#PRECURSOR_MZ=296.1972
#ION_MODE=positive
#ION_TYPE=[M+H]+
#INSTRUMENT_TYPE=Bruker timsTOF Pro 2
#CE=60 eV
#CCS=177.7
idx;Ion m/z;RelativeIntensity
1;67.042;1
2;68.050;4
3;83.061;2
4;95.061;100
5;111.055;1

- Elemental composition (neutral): C15H25N3O3
- formula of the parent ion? C15H26N3O3+
- How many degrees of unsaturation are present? 5
- Output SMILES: c1cc(COCC(=O)N2CCC(C)(OCC)CC2)n(C)n1
